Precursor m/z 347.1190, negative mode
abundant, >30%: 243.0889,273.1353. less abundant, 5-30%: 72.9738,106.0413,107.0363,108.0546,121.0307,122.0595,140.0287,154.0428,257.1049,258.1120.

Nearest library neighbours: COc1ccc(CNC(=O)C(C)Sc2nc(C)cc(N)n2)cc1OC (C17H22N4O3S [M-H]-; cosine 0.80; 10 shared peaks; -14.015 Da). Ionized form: [M-H]-. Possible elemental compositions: C16H20N4O3S (+1.9 ppm), C17H21N2O4P (+6.8 ppm), C12H22ClN6O2P (+9.3 ppm); 87 CHNOPSFCl formulas within 10 ppm. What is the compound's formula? C16H20N4O3S. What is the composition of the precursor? C16H19N4O3S-. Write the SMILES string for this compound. COc1ccc(CNC(=O)CSc2nc(C)cc(N)n2)cc1OC. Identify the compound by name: 2-[(4-amino-6-methylpyrimidin-2-yl)sulfanyl]-N-[(3,4-dimethoxyphenyl)methyl]acetamide. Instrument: Bruker timsTOF Pro 2. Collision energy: 40 eV. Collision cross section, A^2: 177.3.
